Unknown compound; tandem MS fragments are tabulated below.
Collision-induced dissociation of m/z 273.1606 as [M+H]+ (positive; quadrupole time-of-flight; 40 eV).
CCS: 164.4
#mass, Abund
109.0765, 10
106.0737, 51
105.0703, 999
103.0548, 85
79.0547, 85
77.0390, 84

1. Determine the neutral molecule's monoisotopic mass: 272.1525
2. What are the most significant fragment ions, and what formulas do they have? 105.0703 C8H9+; 103.0548 C8H7+; 79.0547 C6H7+; 77.0390 C6H5+
3. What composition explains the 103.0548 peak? C8H7+
4. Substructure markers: 77.0390 = phenyl
5. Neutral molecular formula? C16H20N2O2
6. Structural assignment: Cc1ccc(Cn2nc(C)c(CCC(=O)O)c2C)cc1
